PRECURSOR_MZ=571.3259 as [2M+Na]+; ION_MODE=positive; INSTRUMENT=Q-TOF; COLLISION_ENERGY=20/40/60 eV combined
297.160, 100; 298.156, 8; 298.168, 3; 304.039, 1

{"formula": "C16H22N2O2", "precursor_ion": "C32H44N4NaO4+"}
